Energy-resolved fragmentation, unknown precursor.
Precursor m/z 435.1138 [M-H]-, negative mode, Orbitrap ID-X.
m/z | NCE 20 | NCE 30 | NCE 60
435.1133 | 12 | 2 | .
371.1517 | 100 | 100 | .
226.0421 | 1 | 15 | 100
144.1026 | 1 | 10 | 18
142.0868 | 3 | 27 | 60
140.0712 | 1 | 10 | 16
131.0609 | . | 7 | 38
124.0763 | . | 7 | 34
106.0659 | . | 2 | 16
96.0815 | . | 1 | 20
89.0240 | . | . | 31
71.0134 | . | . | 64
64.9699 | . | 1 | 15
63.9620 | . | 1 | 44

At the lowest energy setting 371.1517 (C21H24ClN2O2-) is the base peak; at the highest, 226.0421 (C14H9ClN-) is.
Formula	C21H25ClN2O4S
Smiles	CN1c2ccccc2C(NCCCCCCC(=O)O)c2ccc(Cl)cc2S1(=O)=O
Name	Tianeptine
